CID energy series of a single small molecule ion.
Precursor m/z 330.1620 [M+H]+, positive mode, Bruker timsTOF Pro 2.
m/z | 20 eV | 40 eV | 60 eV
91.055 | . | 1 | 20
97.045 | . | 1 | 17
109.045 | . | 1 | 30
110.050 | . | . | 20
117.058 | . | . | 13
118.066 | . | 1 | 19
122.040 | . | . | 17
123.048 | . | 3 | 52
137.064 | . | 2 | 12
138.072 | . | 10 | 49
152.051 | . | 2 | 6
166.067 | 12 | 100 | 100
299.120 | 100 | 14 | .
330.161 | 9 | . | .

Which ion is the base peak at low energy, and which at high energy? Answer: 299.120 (C17H16FN2O2+) and 166.067 (C9H9FNO+), respectively.
Formula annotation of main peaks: 299.120 C17H16FN2O2+, 166.067 C9H9FNO+, 138.072 C8H9FN+, 137.064 C8H8FN+, 123.048 C7H6FN+, 122.040 C7H5FN+, 118.066 C8H8N+, 117.058 C8H7N+. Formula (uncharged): C18H20FN3O2. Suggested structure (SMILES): CNC(=O)c1ccc(C)c(NC(=O)c2ccc(N(C)C)c(F)c2)c1.
